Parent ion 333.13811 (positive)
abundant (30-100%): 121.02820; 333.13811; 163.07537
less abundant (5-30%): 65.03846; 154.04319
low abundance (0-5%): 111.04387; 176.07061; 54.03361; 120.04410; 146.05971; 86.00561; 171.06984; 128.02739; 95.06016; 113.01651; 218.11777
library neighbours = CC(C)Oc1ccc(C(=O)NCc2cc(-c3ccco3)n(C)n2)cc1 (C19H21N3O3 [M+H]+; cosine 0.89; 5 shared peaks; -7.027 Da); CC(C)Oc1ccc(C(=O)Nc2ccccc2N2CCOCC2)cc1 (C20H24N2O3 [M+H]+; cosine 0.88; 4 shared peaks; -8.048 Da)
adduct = [M+H]+
formula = C16H20N4O2S
precursor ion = C16H21N4O2S+
fragments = 163.07537 C10H11O2+, 154.04319 C6H8N3S+, 121.02820 C7H5O2+, 65.03846 C5H5+
smiles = Cc1nnc(N2CC(NC(=O)c3ccc(OC(C)C)cc3)C2)s1
instrument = Orbitrap ID-X, MSn scans merged into one pseudo-MS2
collision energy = merged NCE 20/30/40/60
